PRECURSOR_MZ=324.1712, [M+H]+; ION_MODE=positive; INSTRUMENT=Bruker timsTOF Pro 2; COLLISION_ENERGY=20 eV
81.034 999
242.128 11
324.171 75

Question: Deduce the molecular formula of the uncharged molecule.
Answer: C19H21N3O2
Question: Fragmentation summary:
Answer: 81.034 C5H5O+
Question: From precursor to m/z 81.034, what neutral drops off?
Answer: C14H17N3O
Question: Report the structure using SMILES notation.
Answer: c1cc(C#N)ccc1CCC(=O)N1CCN(Cc2ccco2)CC1
